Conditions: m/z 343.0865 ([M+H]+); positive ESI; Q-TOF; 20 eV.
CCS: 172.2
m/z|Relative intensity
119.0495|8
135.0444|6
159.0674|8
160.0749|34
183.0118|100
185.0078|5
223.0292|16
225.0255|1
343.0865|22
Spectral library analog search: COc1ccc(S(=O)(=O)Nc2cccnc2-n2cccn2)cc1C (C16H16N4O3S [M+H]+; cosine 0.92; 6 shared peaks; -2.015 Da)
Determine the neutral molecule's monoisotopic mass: 342.0787
Formulas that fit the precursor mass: C8H16ClFN8O2S (+0.8 ppm), C16H14N4O3S (+1.6 ppm), C12H19FO8S (+2.2 ppm), C13H18ClF3N2OS (+3.4 ppm), C23H15ClO (-5.6 ppm); 104 CHNOPSFCl formulas within 10 ppm
Give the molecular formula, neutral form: C16H14N4O3S
Main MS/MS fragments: 183.0118 C8H7O3S+; 159.0674 C8H7N4+; 119.0495 C8H7O+
So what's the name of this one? N-[2-(1H-pyrazol-1-yl)pyridin-3-yl]-2,3-dihydro-1-benzofuran-5-sulfonamide
Top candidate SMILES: S(=O)(=O)(Nc1cccnc1-n1cccn1)c1ccc2c(c1)CCO2
